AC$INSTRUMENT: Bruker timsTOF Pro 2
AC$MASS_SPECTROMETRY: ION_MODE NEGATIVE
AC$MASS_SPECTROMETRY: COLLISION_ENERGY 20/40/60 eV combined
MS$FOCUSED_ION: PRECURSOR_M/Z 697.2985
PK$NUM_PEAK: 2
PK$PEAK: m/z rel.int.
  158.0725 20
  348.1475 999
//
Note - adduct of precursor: [2M-H]-
Formula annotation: C19H19N5O2
Ion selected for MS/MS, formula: C38H37N10O4-
Top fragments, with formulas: 348.1475 C19H18N5O2-
What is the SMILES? Cc1nc(-c2cccc(C(=O)Nc3cccc(C(=O)N(C)C)c3)c2)n[nH]1
